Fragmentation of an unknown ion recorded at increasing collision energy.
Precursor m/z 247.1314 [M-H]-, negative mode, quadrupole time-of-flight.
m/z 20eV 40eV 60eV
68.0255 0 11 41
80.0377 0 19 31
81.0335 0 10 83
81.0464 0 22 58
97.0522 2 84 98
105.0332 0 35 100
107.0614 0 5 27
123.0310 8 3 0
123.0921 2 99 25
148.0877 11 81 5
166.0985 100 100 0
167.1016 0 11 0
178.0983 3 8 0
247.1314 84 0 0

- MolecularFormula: C11H16N6O
- SMILES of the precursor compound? CC(C)Cc1cc(C(=O)NCc2nnc[nH]2)[nH]n1
